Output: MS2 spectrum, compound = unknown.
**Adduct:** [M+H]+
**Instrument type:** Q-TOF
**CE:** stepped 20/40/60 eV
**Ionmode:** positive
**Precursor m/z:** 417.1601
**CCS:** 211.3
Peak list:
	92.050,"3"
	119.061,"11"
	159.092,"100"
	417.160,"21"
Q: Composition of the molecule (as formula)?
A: C20H24N4O4S
Q: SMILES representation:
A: C1CCCN1S(=O)(=O)c1cc(C(=O)NC(C)(C)c2nc3ccccc3[nH]2)oc1C
